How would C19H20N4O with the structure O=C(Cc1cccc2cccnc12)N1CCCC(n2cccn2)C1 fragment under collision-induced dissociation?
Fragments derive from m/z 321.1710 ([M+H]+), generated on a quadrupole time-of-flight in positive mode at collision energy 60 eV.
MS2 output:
strong (>30%): 142.066 [C10H8N+]
medium (5-30%): 115.055 141.058 [C10H7N+]
weak (<5%): 116.051 [C8H6N+]
Ion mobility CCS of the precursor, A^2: 170.3
